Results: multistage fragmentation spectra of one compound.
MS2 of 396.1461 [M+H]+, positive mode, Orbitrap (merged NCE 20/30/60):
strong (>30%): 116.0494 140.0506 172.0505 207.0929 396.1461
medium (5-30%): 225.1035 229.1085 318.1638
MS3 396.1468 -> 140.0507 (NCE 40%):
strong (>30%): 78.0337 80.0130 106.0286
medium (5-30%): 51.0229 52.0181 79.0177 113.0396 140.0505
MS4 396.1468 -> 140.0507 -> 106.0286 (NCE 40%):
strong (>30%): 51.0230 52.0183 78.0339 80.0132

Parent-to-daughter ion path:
C20H19FN5O3+ -(C13H12N4O2)-> C7H7FNO+ -(CH3F)-> C6H4NO+
{"formula": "C20H18FN5O3", "smiles": "COc1ccc(C2=NOC(CNC(=O)c3cn[nH]c3-c3ccncc3)C2)cc1F"}
